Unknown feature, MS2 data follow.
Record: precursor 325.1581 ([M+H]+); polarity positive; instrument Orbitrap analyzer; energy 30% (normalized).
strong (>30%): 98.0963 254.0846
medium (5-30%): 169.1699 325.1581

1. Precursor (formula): C16H25N2O3S+
2. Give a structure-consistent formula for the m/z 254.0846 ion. C12H16NO3S+
3. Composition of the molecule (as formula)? C16H24N2O3S
4. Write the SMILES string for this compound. C1CC(CN2CCCC2)CCN1S(=O)(=O)c1ccccc1O
